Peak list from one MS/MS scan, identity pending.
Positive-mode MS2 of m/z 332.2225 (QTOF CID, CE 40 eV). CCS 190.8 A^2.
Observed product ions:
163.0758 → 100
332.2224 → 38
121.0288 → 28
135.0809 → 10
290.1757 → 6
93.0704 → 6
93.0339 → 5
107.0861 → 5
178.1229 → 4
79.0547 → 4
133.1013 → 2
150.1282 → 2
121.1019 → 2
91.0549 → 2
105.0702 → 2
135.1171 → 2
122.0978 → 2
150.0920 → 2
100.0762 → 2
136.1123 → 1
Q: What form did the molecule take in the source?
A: [M+H]+
Q: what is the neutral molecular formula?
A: C20H29NO3
Q: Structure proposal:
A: CCCOc1cccc(C(=O)N2CCC3(CCC(O)CC3)CC2)c1
